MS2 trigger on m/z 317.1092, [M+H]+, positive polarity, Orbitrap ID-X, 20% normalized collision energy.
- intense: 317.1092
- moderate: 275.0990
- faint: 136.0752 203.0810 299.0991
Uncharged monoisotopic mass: 316.1023
Composition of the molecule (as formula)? C17H14F2N2O2
Report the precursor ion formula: C17H15F2N2O2+
Can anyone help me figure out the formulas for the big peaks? 299.0991 C17H13F2N2O+, 275.0990 C15H13F2N2O+
Losses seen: H2O (water) to 299.0991; C2H2O (ketene) to 275.0990
What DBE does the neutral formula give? 11
Q: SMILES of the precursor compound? CC(=O)N1CCc2ccc(NC(=O)c3c(F)cccc3F)cc21
